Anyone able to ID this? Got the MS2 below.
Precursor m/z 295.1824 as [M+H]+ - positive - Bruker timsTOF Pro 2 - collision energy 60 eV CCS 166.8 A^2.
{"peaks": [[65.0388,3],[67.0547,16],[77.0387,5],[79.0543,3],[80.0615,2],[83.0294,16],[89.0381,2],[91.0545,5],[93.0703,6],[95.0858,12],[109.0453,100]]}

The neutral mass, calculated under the [M+H]+ assumption, is 295.1824 - 1.0073 = 294.1751 Da.
Candidate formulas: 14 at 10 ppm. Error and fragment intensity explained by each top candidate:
C18H27ClO +0.3 ppm, 32%
C9H23FN8S +0.3 ppm, 34%
C16H23FN2O2 +2.6 ppm, 100%
C9H20F2N8O +7.9 ppm, 34%
C11H21F3N6 -9.7 ppm, 34%
Consensus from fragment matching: C16H23FN2O2 (+2.6 ppm error, RDBE 6).
The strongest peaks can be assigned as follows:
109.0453 C7H6F+, loss of C9H18N2O2; fluorobenzyl
95.0858 C7H11+, loss of C9H13FN2O2
93.0703 C7H9+, loss of C9H15FN2O2
77.0387 C6H5+, loss of C10H19FN2O2; phenyl
67.0547 C5H7+, loss of C11H17FN2O2
Identification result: 1-[(4-fluorophenyl)methyl]-3-{[1-(2-methoxyethyl)cyclobutyl]methyl}urea (C16H23FN2O2) with SMILES COCCC1(CNC(=O)NCc2ccc(F)cc2)CCC1.
